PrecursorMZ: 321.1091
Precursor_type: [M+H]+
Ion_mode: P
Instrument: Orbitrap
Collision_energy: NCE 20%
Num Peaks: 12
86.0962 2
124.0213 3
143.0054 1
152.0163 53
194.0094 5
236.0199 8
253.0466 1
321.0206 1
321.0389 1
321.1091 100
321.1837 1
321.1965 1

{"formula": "C16H20N2OS2", "smiles": "Cc1nc(-c2cccs2)c(CCC(=O)NC2CCCC2)s1"}
